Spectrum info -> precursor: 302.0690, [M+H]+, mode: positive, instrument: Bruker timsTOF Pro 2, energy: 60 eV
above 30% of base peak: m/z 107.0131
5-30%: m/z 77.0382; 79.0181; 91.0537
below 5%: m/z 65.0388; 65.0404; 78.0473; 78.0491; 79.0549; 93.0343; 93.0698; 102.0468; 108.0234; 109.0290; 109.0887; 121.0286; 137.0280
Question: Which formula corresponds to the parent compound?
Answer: C12H15NO6S
Question: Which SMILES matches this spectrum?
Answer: O=C(O)CCNS(=O)(=O)c1ccc2c(c1)OCCCO2
